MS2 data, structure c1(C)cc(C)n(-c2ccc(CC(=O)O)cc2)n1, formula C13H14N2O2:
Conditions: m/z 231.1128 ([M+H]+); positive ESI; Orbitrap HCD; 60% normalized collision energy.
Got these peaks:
mz,intensity,formula
42.034,74,
115.054,83,
117.070,87,
130.065,368,
143.073,299,
144.080,999,
145.076,197,
146.083,104,
168.081,88,C12H10N+
171.091,263,C11H11N2+
185.107,213,C12H13N2+
186.115,104,C12H14N2+
